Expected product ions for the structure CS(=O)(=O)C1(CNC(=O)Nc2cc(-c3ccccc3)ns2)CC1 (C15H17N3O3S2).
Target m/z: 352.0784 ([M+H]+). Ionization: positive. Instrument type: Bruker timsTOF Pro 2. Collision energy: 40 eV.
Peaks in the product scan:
m/z  intensité
150.0589  2
177.0487  31
203.0286  100
Ion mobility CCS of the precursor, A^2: 181.3
